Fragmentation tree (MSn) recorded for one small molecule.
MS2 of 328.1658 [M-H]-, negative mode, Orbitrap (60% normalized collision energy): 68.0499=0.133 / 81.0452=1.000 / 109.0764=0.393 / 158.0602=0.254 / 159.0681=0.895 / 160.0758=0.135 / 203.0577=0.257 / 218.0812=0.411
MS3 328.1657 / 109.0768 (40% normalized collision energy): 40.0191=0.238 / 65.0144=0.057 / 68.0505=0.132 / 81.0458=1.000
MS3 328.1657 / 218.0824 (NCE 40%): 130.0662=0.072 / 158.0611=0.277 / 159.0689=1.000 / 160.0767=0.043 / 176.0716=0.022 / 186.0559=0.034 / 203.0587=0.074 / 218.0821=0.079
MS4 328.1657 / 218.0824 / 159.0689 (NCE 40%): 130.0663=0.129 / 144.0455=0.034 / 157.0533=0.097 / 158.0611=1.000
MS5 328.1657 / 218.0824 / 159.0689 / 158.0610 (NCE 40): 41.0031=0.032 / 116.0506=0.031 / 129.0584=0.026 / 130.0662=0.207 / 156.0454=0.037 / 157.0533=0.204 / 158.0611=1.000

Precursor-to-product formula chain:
C18H22N3O3-, minus C12H13NO3 gives C6H9N2-
C18H22N3O3-, minus C6H10N2 gives C12H12NO3-, minus C2H3O2 gives C10H9NO-, minus H gives C10H8NO-
Molecular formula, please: C18H23N3O3. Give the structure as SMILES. CCn1cc(C2C(C(=O)OC)=C(C)NC3=C2C(=O)CCC3)c(C)n1.
